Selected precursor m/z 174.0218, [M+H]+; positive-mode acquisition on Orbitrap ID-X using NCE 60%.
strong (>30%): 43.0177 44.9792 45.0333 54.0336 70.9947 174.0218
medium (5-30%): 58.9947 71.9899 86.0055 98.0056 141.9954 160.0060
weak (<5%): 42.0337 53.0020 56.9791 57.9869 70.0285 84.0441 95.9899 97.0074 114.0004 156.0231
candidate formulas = C4H9F2NS2 (+0.4 ppm), C6H7NO3S (-0.8 ppm), C4HF2N5O (-2.3 ppm)
formula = C6H7NO3S
rdbe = 4
smiles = n1c(C(=O)O)csc1COC
